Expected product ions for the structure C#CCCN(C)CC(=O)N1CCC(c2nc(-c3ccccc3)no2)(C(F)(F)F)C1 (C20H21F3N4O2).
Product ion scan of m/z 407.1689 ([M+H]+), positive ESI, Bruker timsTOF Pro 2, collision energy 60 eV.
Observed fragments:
strong (>30%): 80.050 [C5H6N+] 81.057 96.081 [C6H10N+]
medium (5-30%): 77.039 [C6H5+] 79.054 [C6H7+] 83.073 [C5H9N+] 94.065 [C6H8N+] 131.061 [C8H7N2+]
weak (<5%): 68.050 [C4H6N+] 150.053 [C6H7F3N+]
